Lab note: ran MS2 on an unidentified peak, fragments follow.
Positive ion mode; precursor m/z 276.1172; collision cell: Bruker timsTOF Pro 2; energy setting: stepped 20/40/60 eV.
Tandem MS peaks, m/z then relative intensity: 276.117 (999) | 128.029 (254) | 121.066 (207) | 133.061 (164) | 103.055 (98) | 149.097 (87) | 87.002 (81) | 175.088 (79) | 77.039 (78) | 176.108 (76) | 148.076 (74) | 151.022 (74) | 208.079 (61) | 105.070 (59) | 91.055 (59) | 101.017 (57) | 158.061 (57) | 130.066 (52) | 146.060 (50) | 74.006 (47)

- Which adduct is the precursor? [M+H]+
- Which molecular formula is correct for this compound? C14H17N3OS
- Name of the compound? 7-ethoxy-2-(3-methyl-1,2,4-thiadiazol-5-yl)-1,2,3,4-tetrahydroisoquinoline
- Output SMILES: N1(c2nc(C)ns2)CCc2ccc(OCC)cc2C1
